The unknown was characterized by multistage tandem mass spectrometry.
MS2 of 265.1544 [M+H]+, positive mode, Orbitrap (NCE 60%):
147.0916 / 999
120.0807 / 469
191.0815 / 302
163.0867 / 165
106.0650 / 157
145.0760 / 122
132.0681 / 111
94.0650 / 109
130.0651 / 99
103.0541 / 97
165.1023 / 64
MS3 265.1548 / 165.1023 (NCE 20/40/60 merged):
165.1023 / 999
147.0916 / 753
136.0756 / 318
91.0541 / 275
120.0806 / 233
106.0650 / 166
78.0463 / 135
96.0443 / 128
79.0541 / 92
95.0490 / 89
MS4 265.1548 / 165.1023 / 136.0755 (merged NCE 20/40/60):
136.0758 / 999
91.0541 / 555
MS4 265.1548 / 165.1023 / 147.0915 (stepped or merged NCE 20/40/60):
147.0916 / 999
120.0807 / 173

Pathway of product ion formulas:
C14H21N2O3+, minus C5H8O2 gives C9H13N2O+, minus CH3N gives C8H10NO+
C14H21N2O3+, minus C5H8O2 gives C9H13N2O+, minus H2O gives C9H11N2+
- What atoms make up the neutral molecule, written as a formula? C14H20N2O3
- Deduced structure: CC(C)(C)OC(=O)N1CCc2nc(CO)ccc2C1
